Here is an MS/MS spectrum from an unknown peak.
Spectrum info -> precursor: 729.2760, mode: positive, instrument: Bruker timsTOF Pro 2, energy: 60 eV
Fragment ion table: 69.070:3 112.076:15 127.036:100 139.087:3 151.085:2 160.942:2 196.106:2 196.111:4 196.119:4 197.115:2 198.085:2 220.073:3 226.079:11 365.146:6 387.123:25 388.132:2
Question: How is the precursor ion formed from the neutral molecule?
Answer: [2M+H]+
Question: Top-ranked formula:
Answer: C17H18F2N4O3
Question: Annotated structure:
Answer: CCC1(c2nc(CC(=O)NCc3ccc(F)c(F)c3)no2)CCNC1=O
